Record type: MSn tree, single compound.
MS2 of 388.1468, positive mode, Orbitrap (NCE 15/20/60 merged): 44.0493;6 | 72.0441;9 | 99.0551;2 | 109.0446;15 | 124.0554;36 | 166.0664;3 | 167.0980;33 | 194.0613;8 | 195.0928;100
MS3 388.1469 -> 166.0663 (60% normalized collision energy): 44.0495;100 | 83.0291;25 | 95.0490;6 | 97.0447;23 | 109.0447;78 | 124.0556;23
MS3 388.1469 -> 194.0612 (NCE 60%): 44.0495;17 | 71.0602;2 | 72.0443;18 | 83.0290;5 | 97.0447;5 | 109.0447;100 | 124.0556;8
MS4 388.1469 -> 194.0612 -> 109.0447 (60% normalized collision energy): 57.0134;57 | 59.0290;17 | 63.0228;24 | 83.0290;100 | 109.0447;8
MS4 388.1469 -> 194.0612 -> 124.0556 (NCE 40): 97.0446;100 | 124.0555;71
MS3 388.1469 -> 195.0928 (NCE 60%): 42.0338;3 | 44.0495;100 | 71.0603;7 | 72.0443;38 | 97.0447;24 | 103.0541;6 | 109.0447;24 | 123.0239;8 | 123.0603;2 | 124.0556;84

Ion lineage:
C20H20F2N3O3+ -(C11H11FN2O2)-> C9H9FNO+
C20H20F2N3O3+ -(C10H11FN2O)-> C10H9FNO2+ -(C3H3NO2)-> C7H6F+
C20H20F2N3O3+ -(C10H11FN2O)-> C10H9FNO2+ -(C3H2O2)-> C7H7FN+
C20H20F2N3O3+ -(C10H8FNO2)-> C10H12FN2O+
Adduct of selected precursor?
[M+H]+
Determine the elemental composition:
C20H19F2N3O3
Name:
2-(3-fluorophenyl)-N-{2-[2-(2-fluorophenyl)-3-oxopiperazin-1-yl]-2-oxoethyl}acetamide
In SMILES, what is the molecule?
O=C(Cc1cccc(F)c1)NCC(=O)N1CCNC(=O)C1c1ccccc1F
